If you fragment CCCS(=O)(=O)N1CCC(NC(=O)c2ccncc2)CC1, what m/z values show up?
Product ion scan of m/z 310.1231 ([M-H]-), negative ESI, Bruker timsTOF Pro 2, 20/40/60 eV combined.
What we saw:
+++, above 30% of base peak:
204.114 [C11H14N3O-], 310.123 [C14H20N3O3S-]
++, 5-30%:
78.035 [C5H4N-], 107.017 [C3H7O2S-], 175.088 [C10H11N2O-]
+, below 5%:
63.963 [O2S-], 120.046 [C7H6NO-], 122.028 [C3H8NO2S-]
Ion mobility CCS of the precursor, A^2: 175.1
